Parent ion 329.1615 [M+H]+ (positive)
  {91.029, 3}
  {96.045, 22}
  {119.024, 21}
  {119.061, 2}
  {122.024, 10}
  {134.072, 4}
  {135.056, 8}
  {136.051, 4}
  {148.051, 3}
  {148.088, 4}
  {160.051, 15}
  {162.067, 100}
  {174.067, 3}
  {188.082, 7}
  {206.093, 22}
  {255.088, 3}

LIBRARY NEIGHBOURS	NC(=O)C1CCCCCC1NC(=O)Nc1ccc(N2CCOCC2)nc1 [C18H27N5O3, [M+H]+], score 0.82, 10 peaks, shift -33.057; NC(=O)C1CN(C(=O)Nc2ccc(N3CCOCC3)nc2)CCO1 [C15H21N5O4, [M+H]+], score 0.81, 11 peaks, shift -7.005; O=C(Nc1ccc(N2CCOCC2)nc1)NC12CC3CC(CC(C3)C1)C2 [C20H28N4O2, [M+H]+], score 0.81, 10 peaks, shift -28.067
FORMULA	C17H20N4O3
FRAGMENTS	206.093 C10H12N3O2+; 162.067 C8H8N3O+; 160.051 C8H6N3O+; 119.024 C6H3N2O+; 96.045 C5H6NO+
SMILES	O=C(Nc1ccc(N2CCOCC2)nc1)c1coc(C2CCC2)n1
INSTRUMENT	Bruker timsTOF Pro 2
COLLISION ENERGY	60 eV
CCS	188.0
